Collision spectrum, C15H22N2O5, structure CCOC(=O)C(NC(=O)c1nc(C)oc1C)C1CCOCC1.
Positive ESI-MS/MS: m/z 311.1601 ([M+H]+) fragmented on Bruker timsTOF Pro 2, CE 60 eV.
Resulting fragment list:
* (82.029,72%)
* (96.045,11%)
* (97.065,5%)
* (124.040,100%)
Ion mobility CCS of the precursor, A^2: 172.9
